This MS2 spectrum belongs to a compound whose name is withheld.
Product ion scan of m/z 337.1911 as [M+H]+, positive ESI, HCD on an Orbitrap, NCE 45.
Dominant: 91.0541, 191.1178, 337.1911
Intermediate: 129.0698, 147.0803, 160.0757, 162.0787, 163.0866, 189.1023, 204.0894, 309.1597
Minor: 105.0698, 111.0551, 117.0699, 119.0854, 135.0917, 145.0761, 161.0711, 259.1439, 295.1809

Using [M+H]+, the arithmetic 337.1911 - 1.0073 gives 336.1838 Da for M.
16 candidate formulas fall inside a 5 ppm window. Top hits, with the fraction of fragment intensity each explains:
C21H24N2O2 +0.1 ppm, 100%
C12H26FN6O2P -0.2 ppm, 34%
C11H22F2N8O2 +1.3 ppm, 33%
C18H25FN2O3 -3.3 ppm, 98%
C14H21FN8O +4.7 ppm, 93%
Fragment-based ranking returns C21H24N2O2; error = +0.1 ppm, RDBE = 11.
Fragments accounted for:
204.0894 C11H12N2O2+, loss of C10H13
191.1178 C11H15N2O+, loss of C10H10O
163.0866 C9H11N2O+, loss of C12H14O
162.0787 C9H10N2O+, loss of C12H15O
147.0803 C10H11O+, loss of C11H14N2O
129.0698 C10H9+, loss of C11H16N2O2
91.0541 C7H7+, loss of C14H18N2O2; benzyl/tropylium
The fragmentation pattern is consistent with CCN1C(=O)CCc2cc(NC(=O)CCCc3ccccc3)ccc21, formula C21H24N2O2.
